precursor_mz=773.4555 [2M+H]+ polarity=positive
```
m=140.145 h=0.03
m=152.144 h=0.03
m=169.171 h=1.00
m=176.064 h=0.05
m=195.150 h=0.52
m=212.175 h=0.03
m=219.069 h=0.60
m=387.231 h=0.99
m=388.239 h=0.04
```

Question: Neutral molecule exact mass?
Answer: 386.2230
Question: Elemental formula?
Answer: C20H27FN6O
Question: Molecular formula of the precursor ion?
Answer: C40H55F2N12O2+
Question: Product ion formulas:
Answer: 387.231 C20H28FN6O+, 169.171 C10H21N2+, 152.144 C10H18N+
Question: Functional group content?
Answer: tertiary amine, urea, benzene ring, piperidine, pyrrolidine, aryl fluoride
Question: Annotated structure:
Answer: CN1CCC(C2CCN(C(=O)NCc3nc(-c4ccc(F)cc4)n[nH]3)C2)CC1
Question: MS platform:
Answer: Bruker timsTOF Pro 2
Question: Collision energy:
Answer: 60 eV
Question: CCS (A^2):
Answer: 262.4
